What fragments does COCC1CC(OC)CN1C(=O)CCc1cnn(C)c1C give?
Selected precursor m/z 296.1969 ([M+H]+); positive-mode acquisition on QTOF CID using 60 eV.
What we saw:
#1 80.050/6% = C5H6N+
#2 82.066/12% = C5H8N+
#3 109.077/100% = C6H9N2+
#4 114.092/2% = C6H12NO+
